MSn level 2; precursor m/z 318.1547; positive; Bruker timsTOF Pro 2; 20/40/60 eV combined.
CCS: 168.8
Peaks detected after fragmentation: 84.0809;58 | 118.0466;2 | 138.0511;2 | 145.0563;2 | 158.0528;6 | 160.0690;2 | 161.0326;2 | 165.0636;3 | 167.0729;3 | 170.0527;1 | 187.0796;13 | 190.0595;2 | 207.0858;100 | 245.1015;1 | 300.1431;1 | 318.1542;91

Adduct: [M+H]+
Neutral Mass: 317.1463
Precursor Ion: C13H19F3N5O+
Fragments: 207.0858 C7H10F3N4+, 158.0528 C6H6F2N3+, 84.0809 C5H10N+
Formula: C13H18F3N5O
Rdbe: 6
Groups: lactam; aniline nitrogen; pyrimidine; trifluoromethyl
Smiles: C1CCNC(=O)C(Nc2nc(N(C)C)cc(C(F)(F)F)n2)C1
Name: 3-{[4-(dimethylamino)-6-(trifluoromethyl)pyrimidin-2-yl]amino}azepan-2-one
